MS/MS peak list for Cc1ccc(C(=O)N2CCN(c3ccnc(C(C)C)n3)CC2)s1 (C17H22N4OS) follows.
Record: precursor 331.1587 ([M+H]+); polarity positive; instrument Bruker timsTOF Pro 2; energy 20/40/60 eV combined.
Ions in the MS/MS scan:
STRONG: 125.0058 [C6H5OS+]; 331.1596 [C17H23N4OS+]
MEDIUM: 194.0640 [C10H12NOS+]
WEAK: 70.0653 [C4H8N+]; 97.0107 [C5H5S+]; 127.0023; 164.1186 [C9H14N3+]
CCS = 181.2
